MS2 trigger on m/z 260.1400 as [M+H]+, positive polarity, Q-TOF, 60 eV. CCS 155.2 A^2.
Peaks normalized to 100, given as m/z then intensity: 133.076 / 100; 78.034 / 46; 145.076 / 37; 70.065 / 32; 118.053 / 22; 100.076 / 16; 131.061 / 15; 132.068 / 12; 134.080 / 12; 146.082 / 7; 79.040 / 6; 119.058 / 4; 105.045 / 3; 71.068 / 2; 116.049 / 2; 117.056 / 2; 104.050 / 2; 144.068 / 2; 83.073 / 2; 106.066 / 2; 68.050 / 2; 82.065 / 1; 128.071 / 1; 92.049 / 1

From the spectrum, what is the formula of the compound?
C14H17N3O2
Report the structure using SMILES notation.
Cc1nc2ccccn2c1CN1CCCC1C(=O)O
